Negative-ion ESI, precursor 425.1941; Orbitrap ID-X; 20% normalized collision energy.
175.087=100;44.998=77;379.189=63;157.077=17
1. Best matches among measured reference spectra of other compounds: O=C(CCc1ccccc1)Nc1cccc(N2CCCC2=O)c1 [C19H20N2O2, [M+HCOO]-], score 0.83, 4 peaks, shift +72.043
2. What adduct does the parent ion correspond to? [M+HCOO]-
3. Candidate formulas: C12H25F5N6O2 (0.0 ppm), C20H24N6O2 (-0.5 ppm), C13H29F4N4O2P (-1.4 ppm), C25H29FS (-4.0 ppm), C22H33ClOS (+4.8 ppm); 34 CHNOPSFCl formulas within 5 ppm
4. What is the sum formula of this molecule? C20H24N6O2
5. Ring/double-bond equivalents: 12
6. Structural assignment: O=C(Nc1ccccc1N1CCCC1=O)NC1CCCN(c2ncccn2)C1
